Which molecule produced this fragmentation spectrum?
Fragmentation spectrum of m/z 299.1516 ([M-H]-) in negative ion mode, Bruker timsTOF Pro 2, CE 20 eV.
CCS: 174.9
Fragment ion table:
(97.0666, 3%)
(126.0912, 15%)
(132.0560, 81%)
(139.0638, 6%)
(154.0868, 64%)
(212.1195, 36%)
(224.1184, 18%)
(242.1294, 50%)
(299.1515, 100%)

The [M-H]- assignment implies a neutral mass of 299.1516 + 1.0073 = 300.1589 Da.
Entry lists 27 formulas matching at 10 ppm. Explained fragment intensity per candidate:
C16H20N4O2 +0.8 ppm, 100%
C14H25N2O3P -4.7 ppm, 100%
C9H17FN10O +6.0 ppm, 100%
Fragment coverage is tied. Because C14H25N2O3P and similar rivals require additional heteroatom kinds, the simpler C16H20N4O2 is chosen (+0.8 ppm; RDBE 9).
Product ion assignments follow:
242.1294 C14H16N3O-, loss of C2H3NO
224.1184 C14H14N3-, loss of C2H5NO2
212.1195 C13H14N3-, loss of C3H5NO2
154.0868 C8H12NO2-, loss of C8H7N3
132.0560 C7H6N3-, loss of C9H13NO2
Each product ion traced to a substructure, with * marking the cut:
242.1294 *C12CCOCC1CN(c1cc(C)ncc1C#N)C2
132.0560 *N(*)c1cc(C)ncc1C#N
Assigned: 2-(5-cyano-2-methylpyridin-4-yl)-N-methyl-octahydropyrano[3,4-c]pyrrole-7a-carboxamide / C16H20N4O2 / CNC(=O)C12CCOCC1CN(c1cc(C)ncc1C#N)C2
